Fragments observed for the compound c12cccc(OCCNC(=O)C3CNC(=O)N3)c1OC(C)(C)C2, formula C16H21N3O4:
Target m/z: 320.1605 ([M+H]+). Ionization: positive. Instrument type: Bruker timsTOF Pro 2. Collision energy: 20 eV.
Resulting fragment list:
72.0449:3[C3H6NO+] 127.0508:65[C5H7N2O2+] 156.0775:88[C6H10N3O2+] 208.1341:10[C12H18NO2+] 291.1348:100[C15H19N2O4+] 320.1613:49[C16H22N3O4+]
CCS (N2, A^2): 172.0
